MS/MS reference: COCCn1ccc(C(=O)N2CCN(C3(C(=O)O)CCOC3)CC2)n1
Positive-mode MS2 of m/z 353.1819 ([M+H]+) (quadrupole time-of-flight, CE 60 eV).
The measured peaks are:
95.0245 100 C4H3N2O+
153.0663 78 C7H9N2O2+
121.0401 11 C6H5N2O+
109.0399 9 C5H5N2O+
84.0685 6 C4H8N2+
93.0456 5 C5H5N2+
152.0827 5 C7H10N3O+
222.1256 3 C11H16N3O2+
83.0607 3 C4H7N2+
CCS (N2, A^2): 185.4
